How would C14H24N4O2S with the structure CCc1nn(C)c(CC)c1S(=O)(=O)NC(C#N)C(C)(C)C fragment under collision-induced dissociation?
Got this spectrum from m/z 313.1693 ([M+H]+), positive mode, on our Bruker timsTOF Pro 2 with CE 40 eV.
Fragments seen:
  201.0702 | 100 = C8H13N2O2S+
  137.1084 | 34 = C8H13N2+
  70.0654 | 24
  109.0769 | 14 = C6H9N2+
  155.0650 | 9 = C7H11N2S+
  203.0692 | 8
  153.1030 | 5
  165.0489 | 5
  123.0929 | 3 = C7H11N2+
  139.1233 | 3 = C8H15N2+
  122.0846 | 3 = C7H10N2+
  286.1589 | 2 = C13H24N3O2S+
